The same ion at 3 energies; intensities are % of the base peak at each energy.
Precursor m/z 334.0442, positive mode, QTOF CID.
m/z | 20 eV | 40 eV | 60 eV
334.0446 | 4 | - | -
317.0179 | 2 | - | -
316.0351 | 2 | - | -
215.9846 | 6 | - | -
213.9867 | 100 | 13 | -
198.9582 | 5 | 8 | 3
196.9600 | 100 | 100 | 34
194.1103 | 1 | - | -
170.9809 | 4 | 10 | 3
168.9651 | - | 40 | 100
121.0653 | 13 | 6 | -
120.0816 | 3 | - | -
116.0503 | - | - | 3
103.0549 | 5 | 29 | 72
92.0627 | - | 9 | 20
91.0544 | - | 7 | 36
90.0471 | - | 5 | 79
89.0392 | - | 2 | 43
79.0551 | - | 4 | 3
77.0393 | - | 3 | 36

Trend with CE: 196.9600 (C8H6BrO+) dominant early, 168.9651 (C7H6Br+) dominant late.
ADDUCT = [M+H]+
FORMULA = C16H16BrNO2
SMILES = Cc1cccc(C(=O)NC(CO)c2ccccc2)c1Br
